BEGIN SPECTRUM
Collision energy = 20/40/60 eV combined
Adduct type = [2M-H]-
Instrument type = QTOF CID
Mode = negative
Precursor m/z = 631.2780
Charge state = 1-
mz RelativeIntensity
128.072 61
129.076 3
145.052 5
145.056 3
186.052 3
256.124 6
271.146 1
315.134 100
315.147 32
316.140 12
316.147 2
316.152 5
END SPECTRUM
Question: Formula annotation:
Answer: C17H20N2O4
Question: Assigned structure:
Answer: COc1ccc2[nH]cc(CC(=O)N3CCC(C)(C(=O)O)C3)c2c1
Question: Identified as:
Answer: 1-[2-(5-methoxy-1H-indol-3-yl)acetyl]-3-methylpyrrolidine-3-carboxylic acid
